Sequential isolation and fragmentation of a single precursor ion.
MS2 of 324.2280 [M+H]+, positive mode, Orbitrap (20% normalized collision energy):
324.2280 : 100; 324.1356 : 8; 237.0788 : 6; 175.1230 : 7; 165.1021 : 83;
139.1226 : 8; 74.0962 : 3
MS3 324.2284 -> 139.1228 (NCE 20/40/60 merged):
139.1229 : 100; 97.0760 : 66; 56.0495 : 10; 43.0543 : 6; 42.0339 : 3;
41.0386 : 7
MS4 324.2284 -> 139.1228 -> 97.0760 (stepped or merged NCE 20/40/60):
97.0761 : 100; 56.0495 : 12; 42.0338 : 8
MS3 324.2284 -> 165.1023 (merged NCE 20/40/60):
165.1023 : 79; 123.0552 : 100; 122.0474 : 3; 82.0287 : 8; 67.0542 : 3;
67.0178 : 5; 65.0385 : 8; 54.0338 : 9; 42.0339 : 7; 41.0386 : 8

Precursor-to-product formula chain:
C17H30N3O3+ -(C9H15NO3)-> C8H15N2+ -(C3H6)-> C5H9N2+
C17H30N3O3+ -(C8H17NO2)-> C9H13N2O+
{"formula": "C17H29N3O3", "smiles": "CCCn1nc(C)c(C(=O)NCC(CC)(CC)C(=O)OC)c1C"}
